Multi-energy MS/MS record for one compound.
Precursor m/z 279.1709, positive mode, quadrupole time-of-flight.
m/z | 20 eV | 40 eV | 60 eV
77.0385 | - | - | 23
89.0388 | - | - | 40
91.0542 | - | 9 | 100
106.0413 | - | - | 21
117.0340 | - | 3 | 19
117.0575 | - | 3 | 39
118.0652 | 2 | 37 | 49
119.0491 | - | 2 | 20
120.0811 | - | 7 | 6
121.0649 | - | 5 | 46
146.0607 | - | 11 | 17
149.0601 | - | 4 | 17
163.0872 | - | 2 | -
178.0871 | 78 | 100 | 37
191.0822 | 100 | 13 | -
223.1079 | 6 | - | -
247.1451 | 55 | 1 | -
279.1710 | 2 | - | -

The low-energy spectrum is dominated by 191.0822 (C10H11N2O2+), the high-energy spectrum by 91.0542 (C7H7+).
ADDUCT: [M+H]+
FRAGMENTS: 247.1451 C14H19N2O2+; 191.0822 C10H11N2O2+; 178.0871 C10H12NO2+; 149.0601 C9H9O2+; 146.0607 C9H8NO+; 121.0649 C8H9O+; 119.0491 C8H7O+; 118.0652 C8H8N+
FORMULA: C15H22N2O3
SMILES: COC(=O)c1ccc(C)c(NCC(=O)NC(C)(C)C)c1
